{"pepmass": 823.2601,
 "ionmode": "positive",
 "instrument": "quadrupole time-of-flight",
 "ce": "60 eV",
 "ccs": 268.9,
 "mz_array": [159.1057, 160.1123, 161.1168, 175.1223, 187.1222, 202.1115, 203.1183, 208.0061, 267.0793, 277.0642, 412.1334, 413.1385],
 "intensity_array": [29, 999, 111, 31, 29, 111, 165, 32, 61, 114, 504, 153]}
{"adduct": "[2M+H]+", "formula": "C21H21N3O4S", "fragments": "277.0642 C13H13N2O3S+; 267.0793 C12H15N2O3S+; 208.0061 C9H6NO3S+; 203.1183 C12H15N2O+; 175.1223 C11H15N2+; 160.1123 C11H14N+", "groups": "lactam; sulfonamide; benzene ring", "name": "N-[1-(4-methylphenyl)-2-oxopiperidin-3-yl]-2-(1,2-oxazol-5-yl)benzene-1-sulfonamide", "smiles": "Cc1ccc(N2CCCC(NS(=O)(=O)c3ccccc3-c3ccno3)C2=O)cc1"}
